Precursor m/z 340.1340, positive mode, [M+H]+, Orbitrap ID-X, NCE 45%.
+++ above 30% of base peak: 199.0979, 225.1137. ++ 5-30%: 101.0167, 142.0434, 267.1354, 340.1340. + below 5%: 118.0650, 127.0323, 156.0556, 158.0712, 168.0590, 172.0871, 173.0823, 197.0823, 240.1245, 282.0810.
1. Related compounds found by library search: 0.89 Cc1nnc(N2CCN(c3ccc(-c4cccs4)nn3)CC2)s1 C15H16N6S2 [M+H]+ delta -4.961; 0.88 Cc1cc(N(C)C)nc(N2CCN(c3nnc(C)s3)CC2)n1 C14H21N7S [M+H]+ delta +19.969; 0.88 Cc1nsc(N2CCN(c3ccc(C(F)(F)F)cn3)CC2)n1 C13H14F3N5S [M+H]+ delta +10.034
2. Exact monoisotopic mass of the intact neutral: 339.1266
3. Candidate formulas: C16H17N7S (+0.3 ppm), C8H18F5N7S (+0.8 ppm), C12H22FN3O5S (+0.9 ppm), C12H20ClF2N5O2 (-1.9 ppm), C15H21N3O4S (+4.3 ppm); 30 CHNOPSFCl formulas within 5 ppm
4. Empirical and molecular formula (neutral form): C16H17N7S
5. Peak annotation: 240.1245 C13H14N5+; 225.1137 C13H13N4+; 199.0979 C11H11N4+; 142.0434 C5H8N3S+; 101.0167 C3H5N2S+
6. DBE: 12
7. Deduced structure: Cc1nsc(N2CCN(c3ccc(-c4cccnc4)nn3)CC2)n1
